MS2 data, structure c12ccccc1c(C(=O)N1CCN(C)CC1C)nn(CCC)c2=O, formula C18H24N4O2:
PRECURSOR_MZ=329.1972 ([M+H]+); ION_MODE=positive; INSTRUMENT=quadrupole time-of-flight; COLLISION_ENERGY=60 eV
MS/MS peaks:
[75.023,3] [90.035,13] [102.035,66] [117.046,8] [120.045,2] [130.031,100] [145.040,14] [172.052,4]
